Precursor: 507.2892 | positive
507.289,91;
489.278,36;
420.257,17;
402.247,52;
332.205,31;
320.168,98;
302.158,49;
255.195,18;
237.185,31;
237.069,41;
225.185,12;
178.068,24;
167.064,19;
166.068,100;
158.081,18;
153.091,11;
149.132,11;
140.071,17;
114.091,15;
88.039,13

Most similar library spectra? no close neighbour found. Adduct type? [M+H]+. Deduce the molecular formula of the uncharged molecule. C27H42N2O5S. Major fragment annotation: 489.278 C27H41N2O4S+. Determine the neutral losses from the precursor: H2O (water) to 489.278. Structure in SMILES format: CC(=Cc1csc(C)n1)C1CC2OC2(C)CCCC(C)C(O)C(C)C(=O)C(C)(C)C(O)CC(=O)N1. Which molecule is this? Ixabepilone. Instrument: Orbitrap ID-X. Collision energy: NCE 20%.
